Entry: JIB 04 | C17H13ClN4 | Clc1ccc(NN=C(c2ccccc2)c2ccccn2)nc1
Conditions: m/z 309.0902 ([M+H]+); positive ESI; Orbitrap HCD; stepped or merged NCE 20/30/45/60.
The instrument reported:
51.0231 6
77.0387 10
78.0339 11
79.0417 25
80.0495 20
95.0369 6
95.0492 48
96.0445 48
101.0028 30
105.0449 12
127.0060 5
128.0137 100
181.0763 79
230.0485 31
246.1030 4
309.0904 84
